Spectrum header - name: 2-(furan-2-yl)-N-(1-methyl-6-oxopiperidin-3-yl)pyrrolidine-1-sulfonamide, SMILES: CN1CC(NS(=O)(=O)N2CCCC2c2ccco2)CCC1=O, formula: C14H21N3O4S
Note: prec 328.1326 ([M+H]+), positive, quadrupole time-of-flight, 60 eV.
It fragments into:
```
77.0386  100;
112.0758  89;
91.0546  76;
103.0543  71;
98.0599  34;
79.0549  31;
117.0240  28;
84.0816  26;
191.0498  24;
136.0762  22;
94.0296  20;
129.1032  20;
110.0600  20;
70.0652  15;
98.0841  11;
108.0443  11;
81.0338  11;
99.0933  11;
95.0498  10;
121.0652  9
```
CCS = 169.5
